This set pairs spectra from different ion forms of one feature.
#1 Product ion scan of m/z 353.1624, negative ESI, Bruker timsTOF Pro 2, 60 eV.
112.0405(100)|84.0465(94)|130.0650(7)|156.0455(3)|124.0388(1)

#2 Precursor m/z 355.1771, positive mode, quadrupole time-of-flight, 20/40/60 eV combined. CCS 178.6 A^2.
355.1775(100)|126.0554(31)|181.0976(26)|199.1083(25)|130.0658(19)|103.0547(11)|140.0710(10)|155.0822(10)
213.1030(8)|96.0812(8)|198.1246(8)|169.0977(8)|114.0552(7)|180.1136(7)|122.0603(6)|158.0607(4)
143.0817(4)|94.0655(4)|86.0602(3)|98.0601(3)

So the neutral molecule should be 354.1697 from 353.1624 as [M-H]-, 354.1698 from 355.1771 as [M+H]+.
What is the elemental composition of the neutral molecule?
C19H22N4O3
MS2 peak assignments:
from the [M-H]- precursor, 130.0650 C9H8N-; 112.0405 C5H6NO2-; 84.0465 C4H6NO-
What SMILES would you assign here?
CNC(=O)C1CC(=O)N(C2CN(C(=O)Cc3ccccc3CC#N)C2)C1
